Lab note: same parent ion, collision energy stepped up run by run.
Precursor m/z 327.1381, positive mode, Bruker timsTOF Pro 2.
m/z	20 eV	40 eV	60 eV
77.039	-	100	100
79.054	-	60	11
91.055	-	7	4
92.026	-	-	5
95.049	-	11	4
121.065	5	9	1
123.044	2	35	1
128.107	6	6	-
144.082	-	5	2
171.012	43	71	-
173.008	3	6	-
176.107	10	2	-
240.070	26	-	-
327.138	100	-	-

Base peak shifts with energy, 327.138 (C15H23N2O4S+) first, then 77.039 (C6H5+) at the top of the ramp.
1. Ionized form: [M+H]+
2. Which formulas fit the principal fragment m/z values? 240.070 C11H14NO3S+; 171.012 C7H7O3S+; 95.049 C6H7O+; 79.054 C6H7+; 77.039 C6H5+
3. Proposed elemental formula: C15H22N2O4S
4. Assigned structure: COc1ccccc1S(=O)(=O)N1CC(C)(N2CCOCC2)C1
5. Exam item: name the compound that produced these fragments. 4-[1-(2-methoxybenzenesulfonyl)-3-methylazetidin-3-yl]morpholine
